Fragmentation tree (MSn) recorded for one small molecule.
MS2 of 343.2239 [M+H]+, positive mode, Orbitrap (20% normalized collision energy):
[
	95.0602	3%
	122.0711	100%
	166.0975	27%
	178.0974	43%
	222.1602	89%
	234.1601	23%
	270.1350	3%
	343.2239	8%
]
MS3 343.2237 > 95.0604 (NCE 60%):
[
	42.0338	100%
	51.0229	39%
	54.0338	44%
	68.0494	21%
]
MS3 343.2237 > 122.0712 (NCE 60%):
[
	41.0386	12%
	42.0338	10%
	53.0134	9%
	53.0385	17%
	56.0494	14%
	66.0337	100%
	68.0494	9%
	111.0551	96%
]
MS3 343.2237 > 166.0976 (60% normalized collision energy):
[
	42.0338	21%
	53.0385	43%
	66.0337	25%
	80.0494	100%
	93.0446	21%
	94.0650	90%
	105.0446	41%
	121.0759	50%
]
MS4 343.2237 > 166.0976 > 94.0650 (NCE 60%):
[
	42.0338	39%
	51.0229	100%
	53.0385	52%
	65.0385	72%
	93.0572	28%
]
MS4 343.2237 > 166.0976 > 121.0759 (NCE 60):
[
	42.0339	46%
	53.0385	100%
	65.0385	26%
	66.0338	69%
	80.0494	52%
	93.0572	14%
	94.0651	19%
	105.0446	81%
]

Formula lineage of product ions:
C18H27N6O+ -(C13H20N4O)-> C5H7N2+
C18H27N6O+ -(C12H19N3O)-> C6H8N3+
C18H27N6O+ -(C10H15N3)-> C8H12N3O+ -(C2H4N2O)-> C6H8N+
C18H27N6O+ -(C10H15N3)-> C8H12N3O+ -(CH3NO)-> C7H9N2+
formula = C18H26N6O
smiles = C(Nc1ncc(C)cn1)C1CC(=O)N(C(C)(C)C)C1c1cnn(C)c1
